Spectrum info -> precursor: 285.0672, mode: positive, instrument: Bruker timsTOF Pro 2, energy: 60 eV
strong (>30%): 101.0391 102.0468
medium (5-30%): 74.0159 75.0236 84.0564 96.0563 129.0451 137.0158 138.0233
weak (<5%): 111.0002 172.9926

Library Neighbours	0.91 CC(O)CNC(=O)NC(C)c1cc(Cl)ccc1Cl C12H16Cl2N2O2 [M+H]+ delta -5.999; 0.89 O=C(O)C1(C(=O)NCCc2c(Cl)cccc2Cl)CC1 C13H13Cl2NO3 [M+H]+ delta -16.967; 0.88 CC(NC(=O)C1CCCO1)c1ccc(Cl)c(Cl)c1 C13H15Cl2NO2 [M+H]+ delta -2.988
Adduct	[M+H]+
Candidate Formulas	C12H14Cl2N4 (+1.3 ppm), C13H14FO4P (-5.1 ppm), C8H6F2N8O2 (+6.1 ppm), C13H9ClN6 (+7.8 ppm), C13H6F2N6 (-8.0 ppm); 49 CHNOPSFCl formulas within 10 ppm
Formula	C12H14Cl2N4
Fragments	137.0158 C8H6Cl+; 102.0468 C8H6+; 101.0391 C8H5+; 84.0564 C3H6N3+; 75.0236 C6H3+
Rdbe	7
Groups	secondary amine; benzene ring; aryl chloride
Smiles	CC(NCc1ncnn1C)c1ccc(Cl)cc1Cl
Name	[(1S)-1-(2,4-dichlorophenyl)ethyl][(1-methyl-1H-1,2,4-triazol-5-yl)methyl]amine
